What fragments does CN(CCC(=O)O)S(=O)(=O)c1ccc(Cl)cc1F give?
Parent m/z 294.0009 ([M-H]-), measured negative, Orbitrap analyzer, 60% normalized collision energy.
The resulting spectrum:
(174.962 490),(172.980 28),(154.990 38),(141.982 30),(138.982 20),(138.011 143),(128.991 1000),(126.995 112),(122.988 106),(111.000 282),(108.984 458),(64.970 397),(63.962 92),(41.998 31)
